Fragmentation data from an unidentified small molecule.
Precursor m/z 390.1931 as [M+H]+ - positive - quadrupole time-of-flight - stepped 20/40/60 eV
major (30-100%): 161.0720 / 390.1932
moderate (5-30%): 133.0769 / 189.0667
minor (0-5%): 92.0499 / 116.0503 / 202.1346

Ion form [M+H]+; neutral M computed as 390.1931 - 1.0073 = 389.1858.
Mass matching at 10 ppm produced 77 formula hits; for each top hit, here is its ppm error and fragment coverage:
C17H26F3N5S -0.7 ppm, 100%
C19H24FN5O3 -1.3 ppm, 100%
C22H23N5O2 +1.7 ppm, 100%
C20H28N3O3P -2.6 ppm, 100%
C17H24ClN9 +3.9 ppm, 100%
No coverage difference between C22H23N5O2 and C17H24ClN9 was observed; formula = C22H23N5O2 (+1.7 ppm, RDBE 14).
Going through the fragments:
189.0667 C10H9N2O2+, loss of C12H15N3
161.0720 C9H9N2O+, loss of C13H15N3O
133.0769 C8H9N2+, loss of C14H15N3O2
92.0499 C6H6N+, loss of C16H18N4O2
Bond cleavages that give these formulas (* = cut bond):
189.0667 *C(=O)Cn1c(=O)n(C)c2ccccc21
161.0720 *Cn1c(=O)n(C)c2ccccc21
133.0769 *N(*)Cc1ccc(C#N)cc1
The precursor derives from 4-({4-[2-(3-methyl-2-oxo-2,3-dihydro-1H-1,3-benzodiazol-1-yl)acetyl]piperazin-1-yl}methyl)benzonitrile (C22H23N5O2), SMILES Cn1c(=O)n(CC(=O)N2CCN(Cc3ccc(C#N)cc3)CC2)c2ccccc21.
